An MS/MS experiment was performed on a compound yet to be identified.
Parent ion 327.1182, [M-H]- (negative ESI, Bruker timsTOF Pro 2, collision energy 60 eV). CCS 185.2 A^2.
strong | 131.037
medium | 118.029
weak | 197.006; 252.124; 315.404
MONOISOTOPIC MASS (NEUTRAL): 328.1257. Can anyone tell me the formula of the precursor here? C15H20FN2O3S-. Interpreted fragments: 131.037 C8H5NO-; 118.029 C7H4NO-. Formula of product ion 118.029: C7H4NO-. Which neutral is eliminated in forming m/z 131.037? C7H15FNO2S. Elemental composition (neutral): C15H21FN2O3S. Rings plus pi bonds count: 6. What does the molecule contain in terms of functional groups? amide, sulfonamide, benzene ring, aryl fluoride. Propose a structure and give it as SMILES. CC(=O)Nc1cc(S(=O)(=O)NCC2(C)CCCC2)ccc1F. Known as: N-(2-fluoro-5-{[(1-methylcyclopentyl)methyl]sulfamoyl}phenyl)acetamide.
